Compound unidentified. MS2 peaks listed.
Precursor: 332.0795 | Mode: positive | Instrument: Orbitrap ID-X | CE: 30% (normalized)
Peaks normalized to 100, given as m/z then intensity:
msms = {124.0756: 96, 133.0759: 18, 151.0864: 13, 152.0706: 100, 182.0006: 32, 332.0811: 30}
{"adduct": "[M+H]+", "neutral_mass": "331.0724", "precursor_ion": "C16H15ClN3O3+", "fragments": "182.0006 C8H5ClNO2+; 151.0864 C8H11N2O+; 133.0759 C8H9N2+", "formula": "C16H14ClN3O3", "rdbe": "11", "groups": "amide, benzene ring, pyridine, aryl chloride", "smiles": "CCc1ccc(C(=O)NN=Cc2cc3c(cc2Cl)OCO3)nc1"}
